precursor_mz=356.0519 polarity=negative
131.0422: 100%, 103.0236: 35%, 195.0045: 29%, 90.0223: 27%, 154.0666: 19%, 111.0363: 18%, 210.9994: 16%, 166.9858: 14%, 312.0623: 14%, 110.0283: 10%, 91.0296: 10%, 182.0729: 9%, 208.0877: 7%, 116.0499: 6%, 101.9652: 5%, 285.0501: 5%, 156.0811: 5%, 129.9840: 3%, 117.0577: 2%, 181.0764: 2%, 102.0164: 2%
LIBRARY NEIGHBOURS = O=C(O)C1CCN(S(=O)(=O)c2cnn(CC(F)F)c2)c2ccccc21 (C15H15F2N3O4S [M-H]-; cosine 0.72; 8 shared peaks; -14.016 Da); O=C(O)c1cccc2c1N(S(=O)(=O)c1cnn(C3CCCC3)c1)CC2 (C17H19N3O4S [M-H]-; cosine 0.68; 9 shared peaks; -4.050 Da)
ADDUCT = [M-H]-
FORMULA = C14H13F2N3O4S
FRAGMENTS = 312.0623 C13H12F2N3O2S-; 195.0045 C5H5F2N2O2S-; 131.0422 C5H5F2N2-; 111.0363 C5H4FN2-; 90.0223 C5H2N2-
SMILES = O=C(O)c1cccc2c1N(S(=O)(=O)c1cnn(CC(F)F)c1)CC2
INSTRUMENT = Bruker timsTOF Pro 2
COLLISION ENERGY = 40 eV
CCS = 168.8
